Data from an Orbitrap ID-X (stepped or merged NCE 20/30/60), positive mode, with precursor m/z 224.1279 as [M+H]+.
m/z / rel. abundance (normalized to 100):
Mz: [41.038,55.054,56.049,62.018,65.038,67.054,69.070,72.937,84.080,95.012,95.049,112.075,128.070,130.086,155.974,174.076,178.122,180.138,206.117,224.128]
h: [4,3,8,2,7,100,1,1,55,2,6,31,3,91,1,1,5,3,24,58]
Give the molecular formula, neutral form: C12H17NO3. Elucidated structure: O=C(O)C1CCCN(C(=O)C2CC=CC2)C1. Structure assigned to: 1-(cyclopent-3-ene-1-carbonyl)piperidine-3-carboxylic acid.
